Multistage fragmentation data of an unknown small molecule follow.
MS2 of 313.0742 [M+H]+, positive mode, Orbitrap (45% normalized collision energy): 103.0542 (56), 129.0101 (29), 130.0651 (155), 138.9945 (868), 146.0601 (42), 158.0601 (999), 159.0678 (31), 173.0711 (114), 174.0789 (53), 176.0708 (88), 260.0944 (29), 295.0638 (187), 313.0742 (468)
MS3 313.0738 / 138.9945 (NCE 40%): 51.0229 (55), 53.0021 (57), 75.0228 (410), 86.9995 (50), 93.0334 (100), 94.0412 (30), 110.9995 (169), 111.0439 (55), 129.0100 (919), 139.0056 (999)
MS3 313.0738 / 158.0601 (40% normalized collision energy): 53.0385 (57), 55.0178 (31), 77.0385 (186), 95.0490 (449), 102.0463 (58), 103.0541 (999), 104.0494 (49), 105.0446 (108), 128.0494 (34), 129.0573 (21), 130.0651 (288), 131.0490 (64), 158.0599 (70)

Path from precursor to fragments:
C17H14ClN2O2+, minus C10H10N2O gives C7H4ClO+
C17H14ClN2O2+, minus C7H6ClNO gives C10H8NO+
Question: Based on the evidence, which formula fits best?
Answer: C17H13ClN2O2
Question: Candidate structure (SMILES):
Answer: O=C(NCc1cncc(-c2ccco2)c1)c1cccc(Cl)c1
